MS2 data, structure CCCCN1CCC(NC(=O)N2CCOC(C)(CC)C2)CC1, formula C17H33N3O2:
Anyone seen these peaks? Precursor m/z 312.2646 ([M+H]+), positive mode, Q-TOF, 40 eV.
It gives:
# high (over 30%)
140.144 [C9H18N+]	183.150 [C10H19N2O+]
# mid (5 to 30%)
70.029 [C3H4NO+]	84.081 [C5H10N+]	87.080 [C5H11O+]	98.097 [C6H12N+]	156.103 [C8H14NO2+]	239.175 [C13H23N2O2+]
# low (up to 5%)
86.096 [C5H12N+]	88.039 [C3H6NO2+]	127.087 [C6H11N2O+]	130.123 [C7H16NO+]	138.128 [C9H16N+]	155.119 [C8H15N2O+]	312.265 [C17H34N3O2+]
